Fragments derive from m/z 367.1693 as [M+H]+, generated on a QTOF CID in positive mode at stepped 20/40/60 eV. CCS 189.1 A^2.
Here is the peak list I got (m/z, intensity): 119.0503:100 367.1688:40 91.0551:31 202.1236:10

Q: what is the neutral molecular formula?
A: C18H26N2O4S
Q: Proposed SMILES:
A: Cc1ccc(C(=O)N2CCC(NS(=O)(=O)CC3CCCO3)CC2)cc1
Q: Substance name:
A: N-[1-(4-methylbenzoyl)piperidin-4-yl]-1-(oxolan-2-yl)methanesulfonamide
